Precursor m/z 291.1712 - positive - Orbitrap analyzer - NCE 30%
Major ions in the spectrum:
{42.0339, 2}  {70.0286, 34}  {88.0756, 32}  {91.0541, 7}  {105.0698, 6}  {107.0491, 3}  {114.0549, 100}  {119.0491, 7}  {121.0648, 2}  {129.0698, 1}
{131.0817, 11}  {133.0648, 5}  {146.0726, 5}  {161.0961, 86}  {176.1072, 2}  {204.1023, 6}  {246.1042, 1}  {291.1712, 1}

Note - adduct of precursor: [M+H]+. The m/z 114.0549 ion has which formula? C5H8NO2+. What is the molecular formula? C16H22N2O3. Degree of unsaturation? 7. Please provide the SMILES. COc1ccccc1C1(CNC(=O)N2CCOCC2)CC1.
